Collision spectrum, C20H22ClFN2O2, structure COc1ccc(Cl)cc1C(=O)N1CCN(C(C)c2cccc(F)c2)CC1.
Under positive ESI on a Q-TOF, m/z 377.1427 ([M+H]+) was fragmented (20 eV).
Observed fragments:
123.061[40] (C8H8F+);
169.006[36] (C8H6ClO2+);
255.090[100] (C12H16ClN2O2+);
377.143[47] (C20H23ClFN2O2+)
